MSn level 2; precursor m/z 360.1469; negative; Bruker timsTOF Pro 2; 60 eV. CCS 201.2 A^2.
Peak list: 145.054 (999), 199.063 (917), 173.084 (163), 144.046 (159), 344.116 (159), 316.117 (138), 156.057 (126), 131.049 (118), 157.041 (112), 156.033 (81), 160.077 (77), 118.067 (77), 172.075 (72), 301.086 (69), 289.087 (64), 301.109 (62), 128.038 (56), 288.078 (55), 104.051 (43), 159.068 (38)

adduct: [M-H]-
neutral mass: 361.1539
candidate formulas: C13H24F4N3O2P (-0.1 ppm), C20H19N5O2 (+0.8 ppm), C14H30Cl2FN3S (+5.6 ppm); 64 CHNOPSFCl formulas within 10 ppm
formula: C20H19N5O2
rdbe: 14
smiles: Cc1n[nH]c(-c2ccc(NC(=O)c3ccc4c(c3)C(C)(C)C(=O)N4)cc2)n1
